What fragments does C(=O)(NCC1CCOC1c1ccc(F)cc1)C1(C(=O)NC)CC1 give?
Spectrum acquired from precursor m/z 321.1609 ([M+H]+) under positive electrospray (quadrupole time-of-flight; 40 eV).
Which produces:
69.033[10%] | 126.056[100%] | 146.054[12%] | 155.082[5%] | 161.076[6%] | 204.012[12%]
